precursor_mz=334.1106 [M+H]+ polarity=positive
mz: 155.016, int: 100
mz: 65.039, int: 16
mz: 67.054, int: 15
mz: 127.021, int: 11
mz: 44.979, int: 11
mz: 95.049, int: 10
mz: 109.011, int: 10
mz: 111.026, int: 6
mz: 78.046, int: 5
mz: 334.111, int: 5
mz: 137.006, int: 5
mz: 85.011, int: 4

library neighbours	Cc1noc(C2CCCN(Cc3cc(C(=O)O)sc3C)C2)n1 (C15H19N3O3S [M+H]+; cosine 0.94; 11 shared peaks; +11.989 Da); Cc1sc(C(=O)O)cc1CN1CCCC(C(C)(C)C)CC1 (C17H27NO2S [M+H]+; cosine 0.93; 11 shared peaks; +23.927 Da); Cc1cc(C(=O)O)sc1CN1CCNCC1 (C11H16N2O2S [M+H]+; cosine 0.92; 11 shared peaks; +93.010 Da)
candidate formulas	C17H19NO4S (-0.5 ppm), C7H15ClF3N9O (-2.1 ppm), C18H12FN5O (+2.2 ppm), C11H20N5O3PS (+2.6 ppm), C10H13F6N5O (+2.7 ppm); 35 CHNOPSFCl formulas within 5 ppm
formula	C17H19NO4S
fragments	155.016 C7H7O2S+, 67.054 C5H7+, 65.039 C5H5+
smiles	Cc1sc(C(=O)O)cc1CN(C)CC1COc2ccccc2O1
instrument	Orbitrap ID-X, MSn scans merged into one pseudo-MS2
collision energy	merged NCE 20/30/40/60
